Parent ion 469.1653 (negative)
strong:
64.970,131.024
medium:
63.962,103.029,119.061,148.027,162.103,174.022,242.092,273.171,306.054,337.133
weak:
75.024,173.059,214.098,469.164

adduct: [M-H]-
neutral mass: 470.1736
formula: C22H26N6O4S
fragments: 337.133 C15H21N4O3S-, 306.054 C13H12N3O4S-, 174.022 C6H8NO3S-, 162.103 C9H12N3-, 131.024 C7H3N2O-, 103.029 C6H3N2-, 64.970 HO2S-, 63.962 O2S-
name: 1-(1-{[5-(1H-PYRAZOL-5-YL)FURAN-2-YL]SULFONYL}PIPERIDINE-4-CARBONYL)-4-(PYRIDIN-2-YL)PIPERAZINE
smiles: O=C(C1CCN(S(=O)(=O)c2ccc(-c3ccn[nH]3)o2)CC1)N1CCN(c2ccccn2)CC1
instrument: Orbitrap ID-X
collision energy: NCE 45
